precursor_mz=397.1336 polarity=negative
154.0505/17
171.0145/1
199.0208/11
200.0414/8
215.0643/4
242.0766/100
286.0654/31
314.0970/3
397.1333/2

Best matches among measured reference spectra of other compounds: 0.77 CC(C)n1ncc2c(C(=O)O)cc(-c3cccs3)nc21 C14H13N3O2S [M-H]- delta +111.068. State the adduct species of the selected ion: [M-H]-. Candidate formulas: C18H24FN2O5P (+0.5 ppm), C20H22N4O3S (-1.0 ppm), C20H27FO3S2 (+5.8 ppm), C10H25F2N4O8P (+7.7 ppm); 146 CHNOPSFCl formulas within 10 ppm. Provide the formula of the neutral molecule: C20H22N4O3S. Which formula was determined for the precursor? C20H21N4O3S-. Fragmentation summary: 314.0970 C16H16N3O2S-; 286.0654 C14H12N3O2S-; 242.0766 C13H12N3S-; 154.0505 C7H8NO3-. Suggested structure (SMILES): C=CCNC(=O)C(C)OC(=O)c1cc(-c2cccs2)nc2c1cnn2C(C)C. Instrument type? Bruker timsTOF Pro 2. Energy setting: 20/40/60 eV combined. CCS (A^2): 197.7.
